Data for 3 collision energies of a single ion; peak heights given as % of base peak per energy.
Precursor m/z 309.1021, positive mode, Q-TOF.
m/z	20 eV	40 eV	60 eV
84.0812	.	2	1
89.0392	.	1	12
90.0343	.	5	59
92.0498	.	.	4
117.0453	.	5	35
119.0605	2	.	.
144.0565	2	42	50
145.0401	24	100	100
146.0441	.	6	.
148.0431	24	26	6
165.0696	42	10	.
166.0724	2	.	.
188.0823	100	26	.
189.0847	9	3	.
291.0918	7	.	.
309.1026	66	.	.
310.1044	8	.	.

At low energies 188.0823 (C10H10N3O+) dominates the spectrum; 145.0401 (C8H5N2O+) does so at high energies.
1. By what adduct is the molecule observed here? [M+H]+
2. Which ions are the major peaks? 188.0823 C10H10N3O+; 148.0431 C5H10NO2S+; 145.0401 C8H5N2O+; 144.0565 C8H6N3+; 117.0453 C7H5N2+
3. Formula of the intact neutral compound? C13H16N4O3S
4. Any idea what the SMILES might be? C1CCS(=O)(=O)N1CCNC(=O)c1n[nH]c2ccccc12
